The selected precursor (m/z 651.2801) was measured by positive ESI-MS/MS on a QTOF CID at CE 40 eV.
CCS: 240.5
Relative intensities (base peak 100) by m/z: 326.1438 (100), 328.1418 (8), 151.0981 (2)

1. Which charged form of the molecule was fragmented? [2M+H]+
2. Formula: C17H19N5S
3. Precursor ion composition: C34H39N10S2+
4. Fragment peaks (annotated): 326.1438 C17H20N5S+
5. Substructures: tertiary amine; benzene ring; thiazole
6. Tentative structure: Cc1nc(-c2ccccc2)sc1CN1CCn2c(C)nnc2C1
